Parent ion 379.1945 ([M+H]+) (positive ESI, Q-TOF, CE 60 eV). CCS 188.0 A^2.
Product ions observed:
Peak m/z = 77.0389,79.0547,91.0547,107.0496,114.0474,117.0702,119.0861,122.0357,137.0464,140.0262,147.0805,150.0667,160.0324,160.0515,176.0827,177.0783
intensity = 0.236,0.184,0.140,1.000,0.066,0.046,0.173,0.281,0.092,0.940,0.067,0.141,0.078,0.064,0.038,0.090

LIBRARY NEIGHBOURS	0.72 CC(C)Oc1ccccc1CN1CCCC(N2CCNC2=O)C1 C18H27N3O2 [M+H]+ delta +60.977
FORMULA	C19H24F2N4O2
FRAGMENTS	160.0324 C5H4F2N3O+; 147.0805 C10H11O+; 119.0861 C9H11+; 117.0702 C9H9+; 107.0496 C7H7O+; 91.0547 C7H7+; 79.0547 C6H7+; 77.0389 C6H5+
DIAGNOSTIC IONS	91.0547 = benzyl/tropylium, 77.0389 = phenyl
GROUPS	urea; benzene ring; pyrazole
SMILES	c12ccccc1CN(C(=O)Nc1cnn(CC(C)C)c1C(F)F)CC(C)O2
